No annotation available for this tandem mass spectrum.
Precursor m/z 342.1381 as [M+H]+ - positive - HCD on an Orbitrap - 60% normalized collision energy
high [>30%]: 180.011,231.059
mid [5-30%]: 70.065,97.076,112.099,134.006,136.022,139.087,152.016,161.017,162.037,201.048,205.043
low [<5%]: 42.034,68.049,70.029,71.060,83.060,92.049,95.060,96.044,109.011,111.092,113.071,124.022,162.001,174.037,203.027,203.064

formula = C17H19N5OS
smiles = C(CN1CCN(C(=O)c2nc3ccccc3s2)CC1)n1cccn1
